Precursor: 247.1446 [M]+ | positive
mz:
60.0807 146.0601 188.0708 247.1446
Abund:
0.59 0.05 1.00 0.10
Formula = C14H19N2O2+
Precursor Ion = C14H19N2O2+
Fragments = 188.0708 C11H10NO2+; 60.0807 C3H10N+
Np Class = Alkaloids; Tryptophan alkaloids; Simple indole alkaloids
Groups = carboxylic acid, quaternary ammonium, benzene ring, indole
Smiles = C[N+](C)(C)C(Cc1c[nH]c2ccccc12)C(=O)O
Name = Hypaphorine
Main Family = Fabaceae
Instrument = Orbitrap ID-X
Collision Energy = NCE 15
